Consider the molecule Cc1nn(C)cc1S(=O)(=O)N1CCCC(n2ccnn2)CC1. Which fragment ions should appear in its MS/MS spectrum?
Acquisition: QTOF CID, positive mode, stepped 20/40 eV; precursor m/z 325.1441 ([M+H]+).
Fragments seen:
```text
(96.082,0.04) = C6H10N+
(111.056,0.03)
(159.023,0.82)
(188.050,0.03) = C6H10N3O2S+
(202.065,0.11) = C7H12N3O2S+
(256.112,1.00) = C11H18N3O2S+
```
